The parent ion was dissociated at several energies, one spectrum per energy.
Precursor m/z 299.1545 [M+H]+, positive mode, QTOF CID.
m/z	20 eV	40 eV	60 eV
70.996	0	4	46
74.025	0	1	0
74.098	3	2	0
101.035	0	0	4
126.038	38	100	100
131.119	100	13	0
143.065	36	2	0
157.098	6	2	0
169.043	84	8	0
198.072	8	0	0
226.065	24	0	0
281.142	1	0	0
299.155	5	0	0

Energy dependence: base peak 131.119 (C6H15N2O+) at low CE -> 126.038 (C6H8NS+) at high CE.
fragments: 226.065 C9H12N3O2S+; 169.043 C7H9N2OS+; 143.065 C6H11N2S+; 131.119 C6H15N2O+; 126.038 C6H8NS+
formula: C13H22N4O2S
smiles: CCc1nc(CNC(=O)NCC(=O)NCC(C)C)cs1
